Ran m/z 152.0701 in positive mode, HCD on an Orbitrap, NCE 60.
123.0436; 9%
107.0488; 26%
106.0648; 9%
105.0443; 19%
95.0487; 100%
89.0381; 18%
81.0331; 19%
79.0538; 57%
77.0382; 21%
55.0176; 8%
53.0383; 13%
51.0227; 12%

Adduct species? [M+H-H2O]+
State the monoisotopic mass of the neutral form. 169.0739
Provide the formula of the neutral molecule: C8H11NO3
Assign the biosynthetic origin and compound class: Alkaloids; Tyrosine alkaloids; Phenylethylamines
Best-matching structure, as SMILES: NCC(O)c1ccc(O)c(O)c1
Compound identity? norepinephrine
Reported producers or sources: Vicia faba, Portulaca oleracea, Homo sapiens and 1 more
